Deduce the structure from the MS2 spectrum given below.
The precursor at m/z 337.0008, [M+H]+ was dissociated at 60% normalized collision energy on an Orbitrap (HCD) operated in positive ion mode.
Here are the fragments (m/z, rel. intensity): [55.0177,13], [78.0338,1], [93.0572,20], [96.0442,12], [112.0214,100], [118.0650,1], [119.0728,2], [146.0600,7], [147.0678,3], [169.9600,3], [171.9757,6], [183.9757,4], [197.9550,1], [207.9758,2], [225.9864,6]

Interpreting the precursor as [M+H]+ gives M = 337.0008 - 1.0073, i.e. 335.9935 Da.
Allowing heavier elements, C14H13BrN2OS fits at +1.0 ppm (RDBE 9).
Working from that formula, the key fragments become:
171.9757 C6H7BrN+, loss of C8H7NOS
146.0600 C9H8NO+, loss of C5H6BrNS
112.0214 C5H6NS+, loss of C9H8BrNO
93.0572 C6H7N+, loss of C8H7BrNOS
55.0177 C3H3O+, loss of C11H11BrN2S
Annotation: O=C(CCSc1ccccn1)Nc1ccc(Br)cc1, C14H13BrN2OS
